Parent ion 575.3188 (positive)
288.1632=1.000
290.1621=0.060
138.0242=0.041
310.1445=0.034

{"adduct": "[2M+H]+", "neutral_mass": "287.1555", "formula": "C14H25NO3S", "fragments": "288.1632 C14H26NO3S+", "smiles": "S(C)(=O)(=O)CC(=O)N1CCCC1CC1CCCCC1", "instrument": "Bruker timsTOF Pro 2", "collision_energy": "40 eV", "ccs": "233.2"}
